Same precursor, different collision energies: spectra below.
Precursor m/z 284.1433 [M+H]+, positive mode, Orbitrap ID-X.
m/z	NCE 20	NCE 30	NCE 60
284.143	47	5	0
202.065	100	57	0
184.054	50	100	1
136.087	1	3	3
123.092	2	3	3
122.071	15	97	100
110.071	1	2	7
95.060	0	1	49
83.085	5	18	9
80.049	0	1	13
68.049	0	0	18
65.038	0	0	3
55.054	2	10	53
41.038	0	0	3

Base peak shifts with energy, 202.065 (C7H12N3O2S+) first, then 122.071 (C6H8N3+) at the top of the ramp.
{"fragments": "202.065 C7H12N3O2S+; 184.054 C7H10N3OS+; 122.071 C6H8N3+; 83.085 C6H11+; 55.054 C4H7+", "formula": "C13H21N3O2S", "smiles": "O=S(=O)(CCn1cc(C2CC2)nn1)C1CCCCC1"}
